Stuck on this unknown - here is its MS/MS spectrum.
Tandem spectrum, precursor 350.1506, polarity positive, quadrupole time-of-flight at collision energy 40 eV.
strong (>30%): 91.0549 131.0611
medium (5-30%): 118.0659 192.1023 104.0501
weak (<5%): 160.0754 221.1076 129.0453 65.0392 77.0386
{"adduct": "[M+H]+", "formula": "C20H19N3O3", "groups": "ester; amide; methoxy; benzene ring", "name": "methyl 3-[N-benzyl-1-(quinoxalin-2-yl)formamido]propanoate", "smiles": "COC(=O)CCN(Cc1ccccc1)C(=O)c1cnc2ccccc2n1"}
